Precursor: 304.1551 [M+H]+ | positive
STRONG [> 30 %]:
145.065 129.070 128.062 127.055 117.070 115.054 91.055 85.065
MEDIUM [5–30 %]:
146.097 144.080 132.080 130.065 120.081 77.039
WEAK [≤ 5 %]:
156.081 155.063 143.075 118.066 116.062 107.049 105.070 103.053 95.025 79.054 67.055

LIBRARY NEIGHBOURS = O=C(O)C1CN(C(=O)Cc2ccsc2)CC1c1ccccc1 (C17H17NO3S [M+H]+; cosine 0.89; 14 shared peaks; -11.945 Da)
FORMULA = C17H21NO4
PRECURSOR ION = C17H22NO4+
FRAGMENTS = 129.070 C10H9+; 128.062 C10H8+; 127.055 C10H7+
DIAGNOSTIC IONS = 91.055 = benzyl/tropylium
SMILES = O=C(O)C1CN(C(=O)C2CCCCO2)CC1c1ccccc1
INSTRUMENT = Bruker timsTOF Pro 2
COLLISION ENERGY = 60 eV
CCS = 171.4
